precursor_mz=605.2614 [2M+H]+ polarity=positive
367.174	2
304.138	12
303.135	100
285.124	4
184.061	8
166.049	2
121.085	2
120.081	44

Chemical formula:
C16H18N2O4
Precursor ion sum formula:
C32H37N4O8+
Peak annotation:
303.135 C16H19N2O4+; 285.124 C16H17N2O3+; 184.061 C8H10NO4+; 120.081 C8H10N+
Structural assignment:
Cc1ccc(N2CC(C(=O)NC3(C(=O)O)CC3)CC2=O)cc1
MS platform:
Bruker timsTOF Pro 2
Energy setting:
40 eV
CCS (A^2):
235.0
